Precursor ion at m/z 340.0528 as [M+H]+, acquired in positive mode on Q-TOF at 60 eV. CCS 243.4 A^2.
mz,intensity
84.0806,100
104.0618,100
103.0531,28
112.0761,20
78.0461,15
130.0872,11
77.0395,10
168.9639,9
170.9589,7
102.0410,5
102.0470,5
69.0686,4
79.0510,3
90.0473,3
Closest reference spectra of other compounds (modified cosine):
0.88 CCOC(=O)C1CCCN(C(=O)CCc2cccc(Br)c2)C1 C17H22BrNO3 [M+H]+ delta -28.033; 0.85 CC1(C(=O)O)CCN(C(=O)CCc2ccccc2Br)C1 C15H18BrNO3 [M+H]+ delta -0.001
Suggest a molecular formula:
C15H18BrNO3
Peak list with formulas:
168.9639 C7H6Br+, 130.0872 C6H12NO2+, 112.0761 C6H10NO+, 104.0618 C8H8+, 103.0531 C8H7+, 84.0806 C5H10N+, 78.0461 C6H6+, 77.0395 C6H5+
What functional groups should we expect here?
carboxylic acid; amide; benzene ring; piperidine; aryl bromide
Report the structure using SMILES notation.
O=C(O)C1CCCN(C(=O)CCc2ccccc2Br)C1
